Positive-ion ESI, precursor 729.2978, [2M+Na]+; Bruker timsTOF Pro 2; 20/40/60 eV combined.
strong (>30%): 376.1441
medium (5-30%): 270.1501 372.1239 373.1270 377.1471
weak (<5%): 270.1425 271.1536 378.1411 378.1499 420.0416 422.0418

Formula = C20H20FN3O2
